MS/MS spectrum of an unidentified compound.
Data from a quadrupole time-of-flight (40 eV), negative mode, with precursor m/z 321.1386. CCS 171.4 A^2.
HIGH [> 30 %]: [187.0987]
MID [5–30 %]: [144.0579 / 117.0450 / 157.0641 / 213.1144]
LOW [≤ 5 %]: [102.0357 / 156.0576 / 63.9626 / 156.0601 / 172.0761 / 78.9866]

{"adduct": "[M-H]-", "formula": "C15H22N4O2S", "smiles": "CCS(=O)(=O)CC(C)N(C)Cc1nc(N)c2ccccc2n1"}
